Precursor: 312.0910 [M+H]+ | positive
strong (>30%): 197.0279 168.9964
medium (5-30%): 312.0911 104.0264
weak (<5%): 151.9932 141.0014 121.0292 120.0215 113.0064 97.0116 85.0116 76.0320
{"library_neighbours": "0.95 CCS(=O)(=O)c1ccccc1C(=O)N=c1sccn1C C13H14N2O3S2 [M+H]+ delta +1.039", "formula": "C14H17NO5S", "groups": "carboxylic acid; amide; sulfone; benzene ring; pyrrolidine", "smiles": "CCS(=O)(=O)c1ccccc1C(=O)N1CCC(C(=O)O)C1", "name": "1-[2-(ethanesulfonyl)benzoyl]pyrrolidine-3-carboxylic acid", "instrument": "Bruker timsTOF Pro 2", "collision_energy": "20/40/60 eV combined", "ccs": "164.1"}
